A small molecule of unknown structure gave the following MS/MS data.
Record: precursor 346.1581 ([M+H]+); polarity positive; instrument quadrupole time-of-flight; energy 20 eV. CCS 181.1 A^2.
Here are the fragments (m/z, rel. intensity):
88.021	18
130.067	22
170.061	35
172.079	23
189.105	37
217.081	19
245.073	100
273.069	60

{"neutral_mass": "345.1511", "precursor_ion": "C18H24N3O2S+", "fragments": "273.069 C14H13N2O2S+, 245.073 C13H13N2OS+, 189.105 C8H17N2OS+", "formula": "C18H23N3O2S", "smiles": "CCC(C)NC(=O)C1CSCN1C(=O)Cc1c[nH]c2ccccc12"}
